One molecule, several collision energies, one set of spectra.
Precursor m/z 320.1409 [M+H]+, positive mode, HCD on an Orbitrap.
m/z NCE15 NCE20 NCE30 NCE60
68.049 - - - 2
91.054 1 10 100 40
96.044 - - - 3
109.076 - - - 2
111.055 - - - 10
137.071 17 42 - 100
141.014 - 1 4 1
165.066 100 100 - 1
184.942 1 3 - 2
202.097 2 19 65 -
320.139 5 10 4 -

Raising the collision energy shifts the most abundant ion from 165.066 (C8H9N2O2+) to 137.071 (C7H9N2O+).
formula: C16H18FN3O3
smiles: c1cc(C)nn(C(C)C(=O)NCCOc2ccc(F)cc2)c1=O
